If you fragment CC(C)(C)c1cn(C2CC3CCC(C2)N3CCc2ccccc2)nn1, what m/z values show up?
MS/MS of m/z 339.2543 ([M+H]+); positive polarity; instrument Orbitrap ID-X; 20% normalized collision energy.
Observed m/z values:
(124.1119, 4) C8H14N+, (214.1592, 59) C15H20N+, (311.2484, 4), (339.2543, 100) C21H31N4+
